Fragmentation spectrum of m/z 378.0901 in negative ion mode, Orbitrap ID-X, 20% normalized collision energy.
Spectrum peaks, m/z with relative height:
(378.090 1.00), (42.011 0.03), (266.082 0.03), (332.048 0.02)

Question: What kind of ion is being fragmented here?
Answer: [M-H]-
Question: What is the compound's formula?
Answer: C22H18ClNO3
Question: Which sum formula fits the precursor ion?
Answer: C22H17ClNO3-
Question: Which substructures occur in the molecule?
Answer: ester; ketone; benzene ring; aryl chloride
Question: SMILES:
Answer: CCOC(=O)C1=C(C)NC2=C(C(=O)c3ccccc32)C1c1cccc(Cl)c1
